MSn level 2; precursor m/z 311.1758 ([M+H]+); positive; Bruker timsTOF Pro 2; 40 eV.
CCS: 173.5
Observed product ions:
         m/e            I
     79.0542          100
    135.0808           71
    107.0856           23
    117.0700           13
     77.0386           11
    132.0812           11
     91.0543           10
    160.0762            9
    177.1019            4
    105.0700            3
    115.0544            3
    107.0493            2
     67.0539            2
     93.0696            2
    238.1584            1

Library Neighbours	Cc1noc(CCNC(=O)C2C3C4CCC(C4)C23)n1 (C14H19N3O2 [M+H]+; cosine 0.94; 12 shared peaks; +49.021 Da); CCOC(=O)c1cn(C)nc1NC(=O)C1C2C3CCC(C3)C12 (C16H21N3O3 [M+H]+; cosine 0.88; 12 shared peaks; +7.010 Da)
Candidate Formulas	C10H24FN6O2P (+0.9 ppm), C19H22N2O2 (+1.3 ppm), C17H21F3N2 (+9.2 ppm); 26 CHNOPSFCl formulas within 10 ppm
Formula	C19H22N2O2
Fragments	135.0808 C9H11O+, 117.0700 C9H9+, 107.0856 C8H11+, 79.0542 C6H7+, 77.0386 C6H5+
Rdbe	10
Smiles	NC(=O)C1Cc2ccccc2N(C(=O)C2C3C4CCC(C4)C23)C1
